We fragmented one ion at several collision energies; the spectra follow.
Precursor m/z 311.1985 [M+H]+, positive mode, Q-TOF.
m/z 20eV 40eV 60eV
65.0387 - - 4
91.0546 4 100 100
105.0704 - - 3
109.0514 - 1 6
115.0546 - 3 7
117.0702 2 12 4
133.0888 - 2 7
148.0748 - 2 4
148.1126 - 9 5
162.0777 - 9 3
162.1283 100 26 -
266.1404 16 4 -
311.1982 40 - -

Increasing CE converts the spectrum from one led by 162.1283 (C11H16N+) to one led by 91.0546 (C7H7+).
{"formula": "C17H22N6", "smiles": "Cc1cc(NCC(Cc2ccccc2)N(C)C)n2ncnc2n1"}
